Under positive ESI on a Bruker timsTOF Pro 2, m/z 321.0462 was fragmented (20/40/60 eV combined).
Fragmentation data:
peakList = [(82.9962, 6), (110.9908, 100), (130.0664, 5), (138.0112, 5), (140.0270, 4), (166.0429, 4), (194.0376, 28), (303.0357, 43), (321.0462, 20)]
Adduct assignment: [M+H]+. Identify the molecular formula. C15H13ClN2O2S. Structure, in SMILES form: c1cccc(N2CCC(NC(=O)c3ccsc3)C2=O)c1Cl.
